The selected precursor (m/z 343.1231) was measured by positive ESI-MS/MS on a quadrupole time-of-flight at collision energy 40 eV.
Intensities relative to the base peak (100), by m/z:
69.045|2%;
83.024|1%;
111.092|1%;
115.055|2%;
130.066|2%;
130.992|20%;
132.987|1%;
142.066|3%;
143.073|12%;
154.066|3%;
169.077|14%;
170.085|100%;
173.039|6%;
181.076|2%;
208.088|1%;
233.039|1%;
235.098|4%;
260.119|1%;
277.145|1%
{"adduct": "[M+H]+", "neutral_mass": "342.1150", "formula": "C17H18N4O2S", "rdbe": "11", "smiles": "CC(C)n1cc(S(=O)(=O)Nc2ccc(-c3ccccc3)cn2)cn1"}
